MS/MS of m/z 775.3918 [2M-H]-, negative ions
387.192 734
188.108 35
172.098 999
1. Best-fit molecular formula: C21H28N2O5
2. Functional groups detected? carboxylic acid; amide; lactam; benzene ring
3. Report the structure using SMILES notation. Cc1ccc(N2CCC(C(=O)N(CCC(=O)O)C3CCOCC3)C2=O)cc1C
4. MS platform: Bruker timsTOF Pro 2
5. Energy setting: 20/40/60 eV combined
6. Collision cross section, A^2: 270.6
